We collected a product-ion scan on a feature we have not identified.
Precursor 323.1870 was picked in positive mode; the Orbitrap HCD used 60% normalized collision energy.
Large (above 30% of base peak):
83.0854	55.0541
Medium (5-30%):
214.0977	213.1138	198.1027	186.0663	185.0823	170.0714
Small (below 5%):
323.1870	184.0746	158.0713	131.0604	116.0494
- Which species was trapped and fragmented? [M+H]+
- Monoisotopic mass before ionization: 322.1794
- Formula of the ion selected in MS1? C19H23N4O+
- Which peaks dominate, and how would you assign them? 213.1138 C12H13N4+; 185.0823 C10H9N4+; 131.0604 C8H7N2+; 83.0854 C6H11+; 55.0541 C4H7+
- Annotation, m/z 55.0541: C4H7+
- Loss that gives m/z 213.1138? C7H10O
- Molecular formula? C19H22N4O
- Sum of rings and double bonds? 11
- Substructures: benzene ring, pyrazole
- SMILES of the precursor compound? CCn1nccc1-c1cccc(-c2noc(C3CCCCC3)n2)c1
